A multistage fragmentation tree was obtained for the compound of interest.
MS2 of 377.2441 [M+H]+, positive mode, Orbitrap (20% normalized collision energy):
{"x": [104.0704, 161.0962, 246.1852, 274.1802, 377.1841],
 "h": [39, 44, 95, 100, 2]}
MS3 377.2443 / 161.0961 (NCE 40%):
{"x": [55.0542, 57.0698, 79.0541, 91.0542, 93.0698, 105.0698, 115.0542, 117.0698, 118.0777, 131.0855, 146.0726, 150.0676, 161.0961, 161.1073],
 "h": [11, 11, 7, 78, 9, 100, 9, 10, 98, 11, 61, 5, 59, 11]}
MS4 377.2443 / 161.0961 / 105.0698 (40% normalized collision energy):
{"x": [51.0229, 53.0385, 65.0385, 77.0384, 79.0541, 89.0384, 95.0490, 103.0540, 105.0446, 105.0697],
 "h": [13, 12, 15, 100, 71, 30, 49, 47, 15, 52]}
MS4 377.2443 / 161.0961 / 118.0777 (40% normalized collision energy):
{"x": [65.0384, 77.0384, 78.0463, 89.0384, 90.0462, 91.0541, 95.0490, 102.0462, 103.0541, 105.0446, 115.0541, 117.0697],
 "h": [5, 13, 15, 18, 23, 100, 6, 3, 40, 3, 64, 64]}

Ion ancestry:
C21H33N2O4+, minus C10H20N2O3 gives C11H13O+, minus C3H4O gives C8H9+
C21H33N2O4+, minus C10H20N2O3 gives C11H13O+, minus C2H3O gives C9H10+
Question: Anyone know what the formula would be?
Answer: C21H32N2O4
Question: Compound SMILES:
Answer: COC(=O)CCNC(=O)C(CC(C)C)NC(=O)c1ccc(C(C)(C)C)cc1
